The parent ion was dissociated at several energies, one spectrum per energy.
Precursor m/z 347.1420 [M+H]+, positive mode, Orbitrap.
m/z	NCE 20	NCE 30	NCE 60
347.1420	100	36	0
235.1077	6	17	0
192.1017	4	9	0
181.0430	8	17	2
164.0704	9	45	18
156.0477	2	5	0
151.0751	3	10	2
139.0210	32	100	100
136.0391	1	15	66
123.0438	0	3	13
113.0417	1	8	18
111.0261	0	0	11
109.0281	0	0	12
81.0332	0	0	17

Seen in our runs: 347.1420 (C18H23N2O3S+) tops the low-energy scan, 139.0210 (C7H7OS+) tops the high-energy scan.
Q: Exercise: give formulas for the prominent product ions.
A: 235.1077 C12H15N2O3+; 181.0430 C8H9N2OS+; 164.0704 C9H10NO2+; 139.0210 C7H7OS+; 113.0417 C6H9S+; 111.0261 C6H7S+
Q: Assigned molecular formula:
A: C18H22N2O3S
Q: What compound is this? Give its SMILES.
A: Cc1scc(C(=O)NN=Cc2ccc(OCC)cc2OCC)c1C
Q: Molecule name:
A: N'-(2,4-diethoxybenzylidene)-4,5-dimethyl-3-thiophenecarbohydrazide
